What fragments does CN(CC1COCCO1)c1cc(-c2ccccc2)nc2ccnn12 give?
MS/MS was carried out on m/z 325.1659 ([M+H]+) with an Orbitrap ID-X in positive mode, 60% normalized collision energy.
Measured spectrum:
abundant (over 30%): [142.0650, 225.1135 [C13H13N4+]]
less abundant (5 to 30%): [45.0334 [C2H5O+], 57.0333 [C3H5O+], 75.0439 [C3H7O2+], 104.0491, 123.0187, 151.0500, 170.0714 [C10H8N3+], 196.0869 [C12H10N3+], 223.0980 [C13H11N4+], 237.1131 [C14H13N4+]]
